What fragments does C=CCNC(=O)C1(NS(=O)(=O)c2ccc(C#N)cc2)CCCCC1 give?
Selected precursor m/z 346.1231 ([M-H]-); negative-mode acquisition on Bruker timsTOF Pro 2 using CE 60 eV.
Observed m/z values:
Ion m/z,rel. int.
102.0343,12
116.0511,3
117.0465,100
118.0302,6
181.0069,5
